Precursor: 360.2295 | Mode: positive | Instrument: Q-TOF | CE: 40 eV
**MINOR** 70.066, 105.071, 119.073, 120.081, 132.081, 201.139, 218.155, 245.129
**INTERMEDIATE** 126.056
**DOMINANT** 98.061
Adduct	[M+H]+
Neutral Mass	359.2209
Formula	C20H29N3O3
Smiles	CC1CN(Cc2ccc(CNC(=O)CN3CCCC3=O)cc2)CC(C)O1
